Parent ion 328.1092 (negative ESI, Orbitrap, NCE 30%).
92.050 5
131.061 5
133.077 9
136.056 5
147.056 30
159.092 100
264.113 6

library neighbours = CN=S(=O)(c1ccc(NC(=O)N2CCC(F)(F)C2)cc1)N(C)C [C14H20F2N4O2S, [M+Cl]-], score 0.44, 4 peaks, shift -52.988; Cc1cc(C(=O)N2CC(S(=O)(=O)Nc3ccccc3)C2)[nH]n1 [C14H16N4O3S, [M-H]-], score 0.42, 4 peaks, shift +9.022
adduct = [M-H]-
neutral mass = 329.1176
formula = C17H16FN3O3
fragments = 159.092 C10H11N2-; 147.056 C8H7N2O-; 133.077 C8H9N2-
groups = carboxylic acid, amide, aniline nitrogen, benzene ring, pyridine, piperazine, aryl fluoride
smiles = O=C(O)c1ncccc1C(=O)N1CCN(c2ccccc2F)CC1
